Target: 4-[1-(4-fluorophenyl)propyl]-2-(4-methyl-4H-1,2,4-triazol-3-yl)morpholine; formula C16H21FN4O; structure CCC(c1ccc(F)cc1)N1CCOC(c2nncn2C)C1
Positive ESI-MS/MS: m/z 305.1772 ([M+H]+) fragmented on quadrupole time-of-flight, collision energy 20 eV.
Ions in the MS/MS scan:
109.0456|68,
137.0769|148,
169.1092|1000,
305.1769|79
